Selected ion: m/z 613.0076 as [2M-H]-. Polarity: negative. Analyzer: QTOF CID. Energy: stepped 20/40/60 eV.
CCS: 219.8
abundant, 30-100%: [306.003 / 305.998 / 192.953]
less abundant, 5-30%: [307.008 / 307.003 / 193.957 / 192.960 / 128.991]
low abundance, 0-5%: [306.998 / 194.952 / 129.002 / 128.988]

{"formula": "C11H11ClFNO4S", "groups": "carboxylic acid; sulfonamide; benzene ring; pyrrolidine; aryl fluoride; aryl chloride", "smiles": "O=C(O)C1CCCN1S(=O)(=O)c1ccc(F)c(Cl)c1"}
